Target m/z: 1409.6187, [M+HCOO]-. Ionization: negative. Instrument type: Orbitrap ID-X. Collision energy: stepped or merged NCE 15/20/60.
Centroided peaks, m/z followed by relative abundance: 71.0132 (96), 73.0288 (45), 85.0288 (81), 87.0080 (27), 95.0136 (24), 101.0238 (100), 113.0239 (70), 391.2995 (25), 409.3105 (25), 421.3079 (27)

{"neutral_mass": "1364.6249", "formula": "C64H100O31", "diagnostic_ions": "113.0239 = hexuronic-acid or hexose ring fragment", "np_class": "Terpenoids / Triterpenoids", "smiles": "CC1OC2OC3C(OCC(O)C3O)OC(=O)C34CCC(C)(C)CC3C3=CCC5C6(C)CC(O)C(OC7OC(CO)C(O)C(O)C7OC7OC(COC(=O)CC(C)(O)CC(=O)OC1C(OC1OCC(O)C(O)C1O)C2O)C(O)C(O)C7O)C(C)(CO)C6CCC5(C)C3(C)CC4O", "name": "Tubeimoside III"}
